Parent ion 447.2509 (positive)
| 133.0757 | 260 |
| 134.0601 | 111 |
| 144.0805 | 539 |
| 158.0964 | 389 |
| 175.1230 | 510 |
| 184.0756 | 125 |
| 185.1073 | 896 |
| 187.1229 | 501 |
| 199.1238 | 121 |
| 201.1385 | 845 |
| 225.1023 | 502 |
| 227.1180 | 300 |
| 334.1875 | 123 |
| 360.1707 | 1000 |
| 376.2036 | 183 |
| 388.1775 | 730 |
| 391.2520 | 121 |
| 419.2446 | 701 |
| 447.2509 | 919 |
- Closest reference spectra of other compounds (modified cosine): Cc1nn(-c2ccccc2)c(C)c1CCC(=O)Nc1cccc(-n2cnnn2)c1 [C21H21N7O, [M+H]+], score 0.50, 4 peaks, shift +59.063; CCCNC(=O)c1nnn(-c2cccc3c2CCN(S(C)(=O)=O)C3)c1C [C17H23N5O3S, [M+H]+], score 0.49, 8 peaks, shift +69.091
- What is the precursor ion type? [M+H]+
- Formulas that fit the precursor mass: C20H41F2O4PS (+1.1 ppm), C25H30N6O2 (+1.3 ppm), C24H43ClOS2 (-1.7 ppm), C24H34F4O3 (-1.8 ppm), C17H35ClN10S (-4.3 ppm); 63 CHNOPSFCl formulas within 5 ppm
- What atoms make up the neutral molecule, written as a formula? C25H30N6O2
- Can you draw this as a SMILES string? Cc1cc(C(=O)NC(C)C)ccc1NC(=O)c1nnn(-c2cccc3c2CCN(C)C3)c1C
- Instrument: Orbitrap ID-X
- Collision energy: NCE 20
